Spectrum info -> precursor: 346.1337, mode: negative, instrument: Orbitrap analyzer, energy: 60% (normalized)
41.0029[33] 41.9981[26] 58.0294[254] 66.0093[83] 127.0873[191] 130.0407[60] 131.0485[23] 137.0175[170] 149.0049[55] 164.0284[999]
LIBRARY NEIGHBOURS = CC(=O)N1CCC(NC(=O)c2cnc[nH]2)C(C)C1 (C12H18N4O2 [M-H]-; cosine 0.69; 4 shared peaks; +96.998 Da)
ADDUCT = [M-H]-
FORMULA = C16H21N5O2S
FRAGMENTS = 164.0284 C7H6N3S-; 127.0873 C6H11N2O-; 58.0294 C2H4NO-
SMILES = C(=O)(CCNc1ncnc2scc(C)c12)N1CCN(C(C)=O)CC1
NAME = 1-(4-acetylpiperazin-1-yl)-3-({5-methylthieno[2,3-d]pyrimidin-4-yl}amino)propan-1-one
